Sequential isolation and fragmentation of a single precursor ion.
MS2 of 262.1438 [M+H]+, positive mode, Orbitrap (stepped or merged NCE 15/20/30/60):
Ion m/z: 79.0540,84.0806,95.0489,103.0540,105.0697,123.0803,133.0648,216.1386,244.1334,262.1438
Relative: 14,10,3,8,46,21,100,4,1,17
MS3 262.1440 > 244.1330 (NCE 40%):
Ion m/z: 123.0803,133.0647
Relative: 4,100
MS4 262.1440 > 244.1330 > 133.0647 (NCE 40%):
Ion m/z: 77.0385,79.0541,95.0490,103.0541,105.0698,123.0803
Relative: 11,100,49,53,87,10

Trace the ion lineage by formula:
C15H20NO3+ -(H2O)-> C15H18NO2+ -(C6H9NO)-> C9H9O+
{"formula": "C15H19NO3", "smiles": "Cc1cc(C)cc(C(=O)N2CCCCC2C(=O)O)c1", "name": "1-(3,5-DIMETHYLBENZOYL)PIPERIDINE-2-CARBOXYLIC ACID"}
